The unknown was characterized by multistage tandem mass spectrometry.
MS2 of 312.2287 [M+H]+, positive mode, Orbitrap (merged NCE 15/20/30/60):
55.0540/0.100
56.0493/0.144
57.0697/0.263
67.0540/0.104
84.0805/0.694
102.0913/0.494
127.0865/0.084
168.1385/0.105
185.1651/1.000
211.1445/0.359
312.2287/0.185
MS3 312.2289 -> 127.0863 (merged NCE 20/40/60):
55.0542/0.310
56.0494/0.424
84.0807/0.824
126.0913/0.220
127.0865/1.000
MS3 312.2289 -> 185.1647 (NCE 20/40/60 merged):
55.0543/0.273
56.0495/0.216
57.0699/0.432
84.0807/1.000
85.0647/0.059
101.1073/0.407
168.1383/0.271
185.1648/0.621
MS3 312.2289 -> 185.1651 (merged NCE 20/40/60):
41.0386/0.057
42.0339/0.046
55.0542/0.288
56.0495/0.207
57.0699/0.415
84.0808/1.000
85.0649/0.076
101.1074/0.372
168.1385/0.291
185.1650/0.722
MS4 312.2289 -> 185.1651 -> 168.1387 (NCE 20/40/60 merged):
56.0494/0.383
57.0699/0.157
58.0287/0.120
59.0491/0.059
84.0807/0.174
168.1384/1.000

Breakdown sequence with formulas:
C16H30N3O3+ -(C10H19NO2)-> C6H11N2O+
C16H30N3O3+ -(C6H9NO2)-> C10H21N2O+ -(H3N)-> C10H18NO+
Determine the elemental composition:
C16H29N3O3
Structure, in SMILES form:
CC(C)CC(=O)N1CCC(NC(=O)NC2CCOCC2)CC1
